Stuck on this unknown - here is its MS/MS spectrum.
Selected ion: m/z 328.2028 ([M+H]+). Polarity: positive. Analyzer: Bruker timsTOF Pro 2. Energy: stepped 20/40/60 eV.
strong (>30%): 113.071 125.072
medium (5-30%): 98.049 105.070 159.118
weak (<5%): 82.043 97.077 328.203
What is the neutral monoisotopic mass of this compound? 327.1947. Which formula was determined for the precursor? C19H26N3O2+. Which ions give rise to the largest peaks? 159.118 C12H15+; 125.072 C6H9N2O+; 113.071 C5H9N2O+. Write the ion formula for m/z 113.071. C5H9N2O+. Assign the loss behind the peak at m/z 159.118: C7H11N3O2. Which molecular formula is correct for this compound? C19H25N3O2. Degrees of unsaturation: 9. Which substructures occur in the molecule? amide; methoxy; benzene ring; pyrazole. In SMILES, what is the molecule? COc1nn(C)cc1CNC(=O)C1(c2ccccc2C)CCCC1.
